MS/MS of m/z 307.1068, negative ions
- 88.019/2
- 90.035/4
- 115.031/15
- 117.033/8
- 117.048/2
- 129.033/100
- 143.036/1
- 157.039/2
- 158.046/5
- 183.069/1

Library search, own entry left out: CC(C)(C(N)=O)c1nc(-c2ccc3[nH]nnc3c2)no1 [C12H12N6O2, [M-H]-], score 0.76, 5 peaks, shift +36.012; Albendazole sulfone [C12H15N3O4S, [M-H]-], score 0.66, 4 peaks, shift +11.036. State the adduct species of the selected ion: [M-H]-. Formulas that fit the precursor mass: C14H12N8O (+2.2 ppm), C12H17N6O2P (-3.2 ppm), C9H20F3N2O4P (+9.1 ppm); 45 CHNOPSFCl formulas within 10 ppm. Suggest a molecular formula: C14H12N8O. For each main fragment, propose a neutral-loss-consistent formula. 158.046 C7H4N5-. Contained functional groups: benzene ring. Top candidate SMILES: c1cc2[nH]nnc2cc1-c1noc(C2CCCc3[nH]nnc32)n1. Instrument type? Bruker timsTOF Pro 2. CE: 60 eV. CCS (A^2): 180.6.
